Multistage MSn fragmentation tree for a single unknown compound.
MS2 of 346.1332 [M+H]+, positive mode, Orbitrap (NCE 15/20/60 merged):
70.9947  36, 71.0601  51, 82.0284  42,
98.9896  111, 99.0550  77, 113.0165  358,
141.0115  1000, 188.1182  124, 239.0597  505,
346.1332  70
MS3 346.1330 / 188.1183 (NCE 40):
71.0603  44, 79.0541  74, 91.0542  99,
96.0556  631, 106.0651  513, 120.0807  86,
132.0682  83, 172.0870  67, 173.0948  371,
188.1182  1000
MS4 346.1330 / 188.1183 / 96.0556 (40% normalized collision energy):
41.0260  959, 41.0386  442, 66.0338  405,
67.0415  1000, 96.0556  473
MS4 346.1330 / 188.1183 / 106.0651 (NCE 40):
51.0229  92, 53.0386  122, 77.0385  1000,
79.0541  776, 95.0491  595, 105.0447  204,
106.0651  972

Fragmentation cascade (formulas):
C16H20N5O2S+, minus C5H6N2O2S gives C11H14N3+, minus C7H8 gives C4H6N3+
C16H20N5O2S+, minus C5H6N2O2S gives C11H14N3+, minus C4H6N2 gives C7H8N+
formula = C16H19N5O2S
smiles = CC(CC(=O)Nc1ccccc1C)=NNC(=O)Cc1csc(N)n1
name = (3E)-3-{2-[(2-amino-1,3-thiazol-4-yl)acetyl]hydrazinylidene}-N-(2-methylphenyl)butanamide
